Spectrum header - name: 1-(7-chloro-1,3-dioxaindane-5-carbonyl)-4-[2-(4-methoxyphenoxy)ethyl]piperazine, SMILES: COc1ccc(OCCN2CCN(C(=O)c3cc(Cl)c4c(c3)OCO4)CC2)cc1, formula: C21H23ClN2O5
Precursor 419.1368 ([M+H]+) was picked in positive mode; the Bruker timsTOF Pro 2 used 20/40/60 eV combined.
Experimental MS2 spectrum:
big peaks [over 30%]: 182.9850 [C8H4ClO3+]	419.1384 [C21H24ClN2O5+]
mid-size peaks [5 to 30%]: 99.0001 [C5H4Cl+]	154.9901 [C7H4ClO2+]
small peaks [up to 5%]: 252.0432 [C12H11ClNO3+]	295.0847 [C14H16ClN2O3+]	376.0953 [C19H19ClNO5+]
CCS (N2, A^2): 208.8
